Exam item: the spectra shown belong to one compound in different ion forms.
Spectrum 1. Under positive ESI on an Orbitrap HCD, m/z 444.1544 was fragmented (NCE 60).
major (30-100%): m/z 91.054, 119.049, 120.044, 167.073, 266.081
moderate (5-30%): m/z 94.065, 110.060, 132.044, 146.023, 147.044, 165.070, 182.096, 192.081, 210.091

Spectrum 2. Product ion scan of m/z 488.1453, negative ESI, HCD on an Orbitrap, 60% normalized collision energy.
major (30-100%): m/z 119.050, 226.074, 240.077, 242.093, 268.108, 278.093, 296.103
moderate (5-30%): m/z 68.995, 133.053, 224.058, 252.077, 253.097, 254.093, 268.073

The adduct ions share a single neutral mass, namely 443.1471 from 444.1544 as [M+H]+; 443.1471 from 488.1453 as [M+HCOO]-.
{"formula": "C25H21N3O5", "fragments": "from the [M+HCOO]- precursor, 296.103 C16H14N3O3-; 268.108 C15H14N3O2-; 242.093 C13H12N3O2-; 240.077 C13H10N3O2-; 119.050 C8H7O-", "smiles": "CC1Oc2ccc(NC(=O)c3cccc(NC(=O)C4Cc5ccccc5O4)c3)cc2NC1=O"}
